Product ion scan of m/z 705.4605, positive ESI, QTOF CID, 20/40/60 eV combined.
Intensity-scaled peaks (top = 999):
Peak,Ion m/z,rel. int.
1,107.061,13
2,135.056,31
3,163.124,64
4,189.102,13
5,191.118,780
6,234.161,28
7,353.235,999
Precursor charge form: [2M+H]+. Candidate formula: C21H28N4O. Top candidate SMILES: CC(C)Cn1ncc(C(=O)N2CCN(C)c3ccccc3C2)c1C1CC1. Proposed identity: 4-[5-cyclopropyl-1-(2-methylpropyl)-1H-pyrazole-4-carbonyl]-1-methyl-2,3,4,5-tetrahydro-1H-1,4-benzodiazepine.
